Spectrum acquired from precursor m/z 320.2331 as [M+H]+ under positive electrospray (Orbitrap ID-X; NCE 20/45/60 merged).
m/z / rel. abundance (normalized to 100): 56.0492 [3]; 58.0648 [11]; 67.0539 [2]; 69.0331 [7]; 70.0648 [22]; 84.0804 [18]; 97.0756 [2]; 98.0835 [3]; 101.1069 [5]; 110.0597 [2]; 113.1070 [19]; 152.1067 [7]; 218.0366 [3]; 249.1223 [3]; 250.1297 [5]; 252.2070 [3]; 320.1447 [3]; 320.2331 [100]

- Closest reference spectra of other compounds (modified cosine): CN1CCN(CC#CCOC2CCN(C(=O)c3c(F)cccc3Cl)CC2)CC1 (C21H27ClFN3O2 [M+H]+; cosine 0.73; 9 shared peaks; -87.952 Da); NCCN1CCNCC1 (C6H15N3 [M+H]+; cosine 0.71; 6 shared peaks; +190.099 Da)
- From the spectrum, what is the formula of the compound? C18H29N3O2
- Write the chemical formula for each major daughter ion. 152.1067 C9H14NO+; 113.1070 C6H13N2+; 101.1069 C5H13N2+; 84.0804 C5H10N+; 70.0648 C4H8N+; 69.0331 C4H5O+; 58.0648 C3H8N+; 56.0492 C3H6N+
- Diagnostic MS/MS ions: 84.0804 = tetrahydropyridinium (piperidine type)
- Can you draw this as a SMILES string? N1(C)CCN(CC#CCOC2CCN(C(=O)C3CC3)CC2)CC1
